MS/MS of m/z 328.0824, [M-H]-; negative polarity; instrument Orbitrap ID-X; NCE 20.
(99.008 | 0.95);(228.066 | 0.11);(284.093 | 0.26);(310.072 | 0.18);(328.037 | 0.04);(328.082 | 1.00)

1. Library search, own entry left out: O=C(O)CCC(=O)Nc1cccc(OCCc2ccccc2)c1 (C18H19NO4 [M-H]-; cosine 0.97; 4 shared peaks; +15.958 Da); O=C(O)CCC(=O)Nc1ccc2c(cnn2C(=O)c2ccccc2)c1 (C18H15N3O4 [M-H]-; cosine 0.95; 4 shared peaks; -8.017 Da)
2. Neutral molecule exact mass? 329.0899
3. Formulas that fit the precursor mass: C17H15NO6 (-0.8 ppm), C12H18F3NO4S (-3.6 ppm), C14H16FNO7 (-4.3 ppm); 33 CHNOPSFCl formulas within 5 ppm
4. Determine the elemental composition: C17H15NO6
5. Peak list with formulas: 310.072 C17H12NO5-, 284.093 C16H14NO4-, 228.066 C13H10NO3-, 99.008 C4H3O3-
6. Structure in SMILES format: c12ccc(Oc3ccc(NC(=O)CCC(=O)O)cc3)cc1OCO2
